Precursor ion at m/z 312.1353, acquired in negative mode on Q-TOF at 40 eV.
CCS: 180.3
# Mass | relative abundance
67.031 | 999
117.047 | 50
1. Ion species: [M-H]-
2. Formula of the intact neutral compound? C17H19N3O3
3. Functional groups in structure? ester, amide, benzene ring, imidazole
4. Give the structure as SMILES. CCOC(=O)c1ccc(-n2ccnc2)c(NC(=O)C2CCC2)c1
